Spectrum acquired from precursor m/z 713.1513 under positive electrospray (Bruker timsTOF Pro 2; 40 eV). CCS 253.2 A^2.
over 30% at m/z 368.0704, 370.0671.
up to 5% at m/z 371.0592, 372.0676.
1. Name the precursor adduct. [2M+Na]+
2. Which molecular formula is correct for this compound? C15H20ClNO4S
